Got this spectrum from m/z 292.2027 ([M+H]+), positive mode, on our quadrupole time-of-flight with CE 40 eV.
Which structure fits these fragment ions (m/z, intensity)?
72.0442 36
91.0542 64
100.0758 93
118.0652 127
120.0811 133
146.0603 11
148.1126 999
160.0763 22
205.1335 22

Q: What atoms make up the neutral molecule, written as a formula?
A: C16H25N3O2
Q: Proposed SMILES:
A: C(CC(=O)N(C)C)NC(=O)C(c1ccccc1)N(C)CC
Q: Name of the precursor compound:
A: 3-{2-[ethyl(methyl)amino]-2-phenylacetamido}-N,N-dimethylpropanamide
